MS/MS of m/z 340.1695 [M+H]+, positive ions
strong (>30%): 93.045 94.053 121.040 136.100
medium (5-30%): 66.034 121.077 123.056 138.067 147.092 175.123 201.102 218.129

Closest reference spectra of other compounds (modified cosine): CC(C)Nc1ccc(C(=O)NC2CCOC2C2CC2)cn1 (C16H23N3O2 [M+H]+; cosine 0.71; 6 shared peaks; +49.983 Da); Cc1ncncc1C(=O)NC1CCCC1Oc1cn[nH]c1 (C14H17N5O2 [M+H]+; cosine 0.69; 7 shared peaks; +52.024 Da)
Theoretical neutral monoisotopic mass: 339.1617
Which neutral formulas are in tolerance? C16H25N3O3S (+1.7 ppm), C11H20F3N7O2 (-2.5 ppm), C18H26ClNO3 (+6.2 ppm), C13H21N7O4 (-9.7 ppm); 41 CHNOPSFCl formulas within 10 ppm
What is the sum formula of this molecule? C16H25N3O3S
Structure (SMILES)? c1nc(NC(C)C)ccc1C(=O)NC1CCCCC1S(C)(=O)=O
Instrument: Bruker timsTOF Pro 2
Energy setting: 60 eV
CCS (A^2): 188.0
